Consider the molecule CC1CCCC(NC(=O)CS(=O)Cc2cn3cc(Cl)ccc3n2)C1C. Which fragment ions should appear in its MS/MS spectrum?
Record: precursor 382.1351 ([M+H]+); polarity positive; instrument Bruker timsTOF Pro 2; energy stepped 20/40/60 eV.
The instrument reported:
S, above 30% of base peak | 165.0225 [C8H6ClN2+] 166.0303 364.1250 [C18H23ClN3OS+]
M, 5-30% | 139.0065 183.0331 382.1361 [C18H25ClN3O2S+]
W, below 5% | 113.0033 212.9892 [C8H6ClN2OS+]
CCS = 193.7
